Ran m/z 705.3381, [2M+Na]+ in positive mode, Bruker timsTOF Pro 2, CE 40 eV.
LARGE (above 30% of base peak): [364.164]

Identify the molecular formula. C19H23N3O3
Ion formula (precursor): C38H46N6NaO6+
